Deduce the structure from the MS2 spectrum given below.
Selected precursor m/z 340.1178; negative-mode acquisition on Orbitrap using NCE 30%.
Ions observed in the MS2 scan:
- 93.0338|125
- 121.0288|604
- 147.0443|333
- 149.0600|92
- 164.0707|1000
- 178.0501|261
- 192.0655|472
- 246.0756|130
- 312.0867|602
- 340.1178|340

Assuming [M-H]-, subtracting the adduct gives 340.1178 + 1.0073 = 341.1251 Da for the neutral.
5 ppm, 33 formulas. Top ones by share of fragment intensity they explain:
C13H20N5O4P -0.6 ppm, 83%
C12H16FN7O4 +0.9 ppm, 83%
C17H21F2NO2S -3.0 ppm, 83%
C19H19NO5 -3.7 ppm, 100%
C15H15N7O3 +4.2 ppm, 80%
C19H19NO5 (-3.7 ppm, RDBE 11) gives the best fit to the product ions.
Going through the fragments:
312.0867 C17H14NO5-, loss of ethylene (C2H4)
246.0756 C13H12NO4-, loss of C6H6O
192.0655 C10H10NO3-, loss of C9H8O2
178.0501 C9H8NO3-, loss of C10H10O2
164.0707 C9H10NO2-, loss of C10H8O3
147.0443 C9H7O2-, loss of C10H11NO3
121.0288 C7H5O2-, loss of C12H13NO3
Explained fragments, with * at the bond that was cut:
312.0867 *Oc1ccccc1C(*)(O)CNC(=O)c1ccc(C(=O)OC)cc1
246.0756 *CCC(*)(O)CNC(=O)c1ccc(C(=O)OC)cc1
192.0655 *CNC(=O)c1ccc(C(=O)OC)cc1
178.0501 *NC(=O)c1ccc(C(=O)OC)cc1
These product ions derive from COC(=O)c1ccc(C(=O)NCC2(O)CCOc3ccccc32)cc1, molecular formula C19H19NO5.
Stereochemistry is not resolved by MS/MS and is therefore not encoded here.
